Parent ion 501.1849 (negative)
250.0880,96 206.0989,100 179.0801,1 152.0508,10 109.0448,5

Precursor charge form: [2M-H]-. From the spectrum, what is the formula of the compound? C13H14FNO3. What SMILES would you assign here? Cc1ccc(C(=O)N2CCC(C(=O)O)C2)cc1F. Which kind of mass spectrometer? Bruker timsTOF Pro 2. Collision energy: 40 eV. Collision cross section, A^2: 218.0.
